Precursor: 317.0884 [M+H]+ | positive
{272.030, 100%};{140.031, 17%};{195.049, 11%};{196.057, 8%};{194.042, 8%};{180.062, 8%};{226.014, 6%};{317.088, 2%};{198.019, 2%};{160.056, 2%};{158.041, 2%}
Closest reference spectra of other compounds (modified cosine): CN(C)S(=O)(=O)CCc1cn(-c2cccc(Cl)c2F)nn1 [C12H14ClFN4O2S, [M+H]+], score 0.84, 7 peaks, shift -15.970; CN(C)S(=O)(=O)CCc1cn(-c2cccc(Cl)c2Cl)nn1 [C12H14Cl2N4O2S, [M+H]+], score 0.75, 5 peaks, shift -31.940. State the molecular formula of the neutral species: C12H14F2N4O2S. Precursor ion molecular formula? C12H15F2N4O2S+. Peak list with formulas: 272.030 C10H8F2N3O2S+. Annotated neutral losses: C2H7N (dimethylamine or ethylamine) to 272.030. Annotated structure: CN(C)S(=O)(=O)CCc1cn(-c2c(F)cccc2F)nn1. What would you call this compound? 2-[1-(2,6-difluorophenyl)-1H-1,2,3-triazol-4-yl]-N,N-dimethylethane-1-sulfonamide. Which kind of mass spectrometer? Bruker timsTOF Pro 2. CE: 20 eV. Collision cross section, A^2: 166.5.
